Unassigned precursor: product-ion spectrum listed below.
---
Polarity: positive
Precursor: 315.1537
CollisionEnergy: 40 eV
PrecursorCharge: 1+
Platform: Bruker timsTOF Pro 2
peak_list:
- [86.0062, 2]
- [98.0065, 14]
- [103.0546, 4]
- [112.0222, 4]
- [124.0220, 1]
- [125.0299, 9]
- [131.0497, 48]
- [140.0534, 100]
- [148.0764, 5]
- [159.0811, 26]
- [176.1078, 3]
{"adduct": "[M+H]+", "formula": "C18H22N2OS", "smiles": "CCC(C)(NC(=O)c1ccc(C2CCC2)cc1)c1nccs1"}
